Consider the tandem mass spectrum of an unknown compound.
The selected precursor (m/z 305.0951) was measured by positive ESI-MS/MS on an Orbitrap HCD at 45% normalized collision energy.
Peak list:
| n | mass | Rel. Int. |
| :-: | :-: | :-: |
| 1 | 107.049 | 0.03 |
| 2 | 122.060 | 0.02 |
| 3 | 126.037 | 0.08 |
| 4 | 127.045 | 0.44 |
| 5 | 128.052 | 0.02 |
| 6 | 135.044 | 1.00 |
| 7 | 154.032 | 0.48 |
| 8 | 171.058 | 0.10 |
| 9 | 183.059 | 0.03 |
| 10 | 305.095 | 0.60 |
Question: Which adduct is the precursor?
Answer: [M+H]+
Question: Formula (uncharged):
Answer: C15H16N2O3S
Question: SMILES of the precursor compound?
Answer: Cc1nc(C)c(CC(=O)NCc2ccc3c(c2)OCO3)s1
